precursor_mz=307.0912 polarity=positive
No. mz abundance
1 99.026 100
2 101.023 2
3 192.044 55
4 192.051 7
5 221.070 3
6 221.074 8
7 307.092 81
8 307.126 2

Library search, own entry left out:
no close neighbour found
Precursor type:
[M+H-H2O]+
What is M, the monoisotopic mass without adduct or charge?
324.0944
Which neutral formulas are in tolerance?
C15H17FN2O3S (+0.3 ppm), C9H17ClN6O5 (-1.3 ppm), C9H20Cl2F2N4O2 (+4.2 ppm), C11H16F3N4O2P (-5.6 ppm); 73 CHNOPSFCl formulas within 10 ppm
Deduce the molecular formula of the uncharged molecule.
C15H17FN2O3S
Major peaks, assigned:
221.074 C11H13N2OS+, 99.026 C5H7S+
Structural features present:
amide, lactam, alcohol, thioether, benzene ring, aryl fluoride
What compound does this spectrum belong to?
7-fluoro-N-[(3-hydroxythiolan-3-yl)methyl]-2-oxo-1,2,3,4-tetrahydroquinoline-6-carboxamide
Canonical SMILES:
O=C1CCc2cc(C(=O)NCC3(O)CCSC3)c(F)cc2N1
Instrument:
Bruker timsTOF Pro 2
Energy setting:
20 eV
Collision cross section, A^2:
171.8
